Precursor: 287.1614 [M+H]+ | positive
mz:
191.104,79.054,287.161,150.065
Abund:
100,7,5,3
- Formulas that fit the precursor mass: C14H18N6O (-0.3 ppm), C14H26N2S2 (+1.3 ppm), C19H20F2 (+2.9 ppm); 8 CHNOPSFCl formulas within 5 ppm
- What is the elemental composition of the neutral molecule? C14H18N6O
- Annotate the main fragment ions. 191.104 C8H11N6+, 79.054 C6H7+
- Identify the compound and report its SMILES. Nc1nc(NC2CC2)c2ncn(C3C=CC(CO)C3)c2n1
- Common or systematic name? abacavir
- Instrument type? Orbitrap ID-X
- Collision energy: NCE 30%
